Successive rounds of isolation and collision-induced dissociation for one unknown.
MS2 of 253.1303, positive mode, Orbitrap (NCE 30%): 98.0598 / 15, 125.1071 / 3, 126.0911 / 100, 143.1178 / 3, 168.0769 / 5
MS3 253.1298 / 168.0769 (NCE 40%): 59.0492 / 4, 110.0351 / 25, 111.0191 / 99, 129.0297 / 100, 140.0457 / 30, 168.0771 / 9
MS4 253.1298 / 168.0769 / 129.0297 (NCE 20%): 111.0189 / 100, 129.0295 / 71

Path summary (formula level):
C11H17N4O3+, minus C4H7NO gives C7H10N3O2+
What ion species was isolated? [M+H]+
Proposed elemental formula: C11H16N4O3
Candidate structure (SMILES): O=C1CC(C(=O)NCCCN2CCCC2=O)=NN1
